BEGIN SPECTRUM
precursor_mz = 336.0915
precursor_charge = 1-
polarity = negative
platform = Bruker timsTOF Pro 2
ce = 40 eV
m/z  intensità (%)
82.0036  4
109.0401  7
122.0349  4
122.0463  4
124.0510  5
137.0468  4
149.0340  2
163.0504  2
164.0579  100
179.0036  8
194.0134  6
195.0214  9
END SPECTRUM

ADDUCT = [M-H]-
PRECURSOR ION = C17H14N5OS-
FORMULA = C17H15N5OS
RDBE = 13
SMILES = Nc1nn2c(=O)cc(CSCc3cccc4ccccc34)nc2[nH]1
